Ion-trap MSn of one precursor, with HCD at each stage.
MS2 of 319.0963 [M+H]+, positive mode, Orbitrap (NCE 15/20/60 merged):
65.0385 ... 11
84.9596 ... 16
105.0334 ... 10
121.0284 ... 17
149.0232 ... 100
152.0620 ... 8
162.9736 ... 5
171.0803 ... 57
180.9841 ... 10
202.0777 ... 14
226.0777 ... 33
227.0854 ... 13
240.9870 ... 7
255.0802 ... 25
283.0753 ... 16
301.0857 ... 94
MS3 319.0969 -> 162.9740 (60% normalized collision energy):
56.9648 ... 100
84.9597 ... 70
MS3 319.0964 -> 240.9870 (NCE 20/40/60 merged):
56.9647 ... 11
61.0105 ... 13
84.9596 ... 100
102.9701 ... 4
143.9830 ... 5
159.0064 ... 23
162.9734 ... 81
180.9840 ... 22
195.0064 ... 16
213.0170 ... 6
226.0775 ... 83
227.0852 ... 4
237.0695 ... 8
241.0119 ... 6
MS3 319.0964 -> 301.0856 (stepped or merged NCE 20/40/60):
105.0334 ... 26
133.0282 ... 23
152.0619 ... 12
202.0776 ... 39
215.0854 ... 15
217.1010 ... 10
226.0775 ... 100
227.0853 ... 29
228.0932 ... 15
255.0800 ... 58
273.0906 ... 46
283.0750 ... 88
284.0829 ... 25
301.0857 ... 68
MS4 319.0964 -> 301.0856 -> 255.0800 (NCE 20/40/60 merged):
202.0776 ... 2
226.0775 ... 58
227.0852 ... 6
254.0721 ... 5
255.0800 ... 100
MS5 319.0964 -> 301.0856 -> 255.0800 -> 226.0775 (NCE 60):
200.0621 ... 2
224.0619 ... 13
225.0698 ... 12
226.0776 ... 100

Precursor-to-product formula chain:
C20H15O4+ -(H2O)-> C20H13O3+ -(CH2O2)-> C19H11O+ -(CHO)-> C18H10+
Formula: C20H14O4
Smiles: O=C(O)c1ccccc1C(=O)c1ccc(O)c(-c2ccccc2)c1
Name: Fendizoic acid
